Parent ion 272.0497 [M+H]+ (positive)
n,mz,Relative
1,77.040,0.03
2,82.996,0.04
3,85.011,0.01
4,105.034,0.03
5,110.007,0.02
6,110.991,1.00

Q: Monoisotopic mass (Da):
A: 271.0415
Q: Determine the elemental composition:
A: C13H9N3O2S
Q: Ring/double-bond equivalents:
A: 11
Q: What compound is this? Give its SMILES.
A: O=C(Nc1nonc1-c1ccccc1)c1cccs1
Q: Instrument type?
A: Bruker timsTOF Pro 2
Q: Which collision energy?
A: 40 eV
Q: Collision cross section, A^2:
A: 155.5
